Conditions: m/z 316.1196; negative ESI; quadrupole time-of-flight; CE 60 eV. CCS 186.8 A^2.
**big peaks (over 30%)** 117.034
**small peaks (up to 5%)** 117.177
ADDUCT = [M-H]-
NEUTRAL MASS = 317.1263
CANDIDATE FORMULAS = C17H19NO5 (+1.7 ppm), C10H16F5N5O (-2.0 ppm), C15H16FN5O2 (-6.1 ppm), C7H21Cl2N9O (+7.1 ppm), C12H23Cl2F2N3 (+10.0 ppm); 44 CHNOPSFCl formulas within 10 ppm
FORMULA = C17H19NO5
SMILES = O=C(O)CCN(C(=O)c1coc2ccccc12)C1CCOCC1
NAME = 3-[1-(1-benzofuran-3-yl)-N-(oxan-4-yl)formamido]propanoic acid
